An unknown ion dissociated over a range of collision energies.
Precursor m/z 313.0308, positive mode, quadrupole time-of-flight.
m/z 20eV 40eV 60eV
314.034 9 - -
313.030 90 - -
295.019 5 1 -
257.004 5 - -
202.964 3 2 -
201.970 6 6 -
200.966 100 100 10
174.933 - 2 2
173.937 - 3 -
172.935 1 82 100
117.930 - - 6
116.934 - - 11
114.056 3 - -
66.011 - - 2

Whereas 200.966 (C6H6BrN2O+) is the most intense fragment under gentle conditions, 172.935 (C4H2BrN2O+) prevails under harsh ones.
adduct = [M+H]+
fragments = 200.966 C6H6BrN2O+; 172.935 C4H2BrN2O+
formula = C11H13BrN4O2
smiles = c1c(Br)c(C(=O)Nc2ncc(CC)o2)nn1CC
